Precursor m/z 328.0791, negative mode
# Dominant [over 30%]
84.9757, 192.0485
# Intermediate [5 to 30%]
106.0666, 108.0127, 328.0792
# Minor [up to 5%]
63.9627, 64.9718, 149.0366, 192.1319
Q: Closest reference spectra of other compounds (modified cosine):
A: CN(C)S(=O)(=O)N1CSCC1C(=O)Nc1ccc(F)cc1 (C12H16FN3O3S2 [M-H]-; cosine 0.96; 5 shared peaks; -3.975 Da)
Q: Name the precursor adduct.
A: [M-H]-
Q: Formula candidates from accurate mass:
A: C13H19N3O3S2 (-1.2 ppm), C15H20ClNO3S (+3.4 ppm), C11H24NO4PS2 (-6.3 ppm), C12H15F4NO5 (-6.9 ppm), C11H16N5O5P (-7.7 ppm); 67 CHNOPSFCl formulas within 10 ppm
Q: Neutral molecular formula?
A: C13H19N3O3S2
Q: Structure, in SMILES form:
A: Cc1cccc(NC(=O)C2CSCN2S(=O)(=O)N(C)C)c1
Q: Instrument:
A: Bruker timsTOF Pro 2
Q: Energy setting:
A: 20/40/60 eV combined
Q: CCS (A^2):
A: 174.6
